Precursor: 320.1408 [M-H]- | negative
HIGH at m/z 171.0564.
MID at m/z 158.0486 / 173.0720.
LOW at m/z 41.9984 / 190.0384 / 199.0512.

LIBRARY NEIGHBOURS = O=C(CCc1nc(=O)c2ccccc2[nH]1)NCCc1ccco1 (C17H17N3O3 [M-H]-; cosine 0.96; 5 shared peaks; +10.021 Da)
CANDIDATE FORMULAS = C12H19N9S (-1.0 ppm), C19H19N3O2 (+1.1 ppm), C9H17F2N9O2 (+2.3 ppm); 18 CHNOPSFCl formulas within 5 ppm
FORMULA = C19H19N3O2
PRECURSOR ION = C19H18N3O2-
FRAGMENTS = 173.0720 C10H9N2O-, 171.0564 C10H7N2O-, 158.0486 C9H6N2O-
CLASS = Diazanaphthalenes / Benzodiazines
GROUPS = amide, benzene ring, pyrimidine
SMILES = CC(NC(=O)CCc1nc2ccccc2c(=O)[nH]1)c1ccccc1
INSTRUMENT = Orbitrap ID-X
COLLISION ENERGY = 60% (normalized)
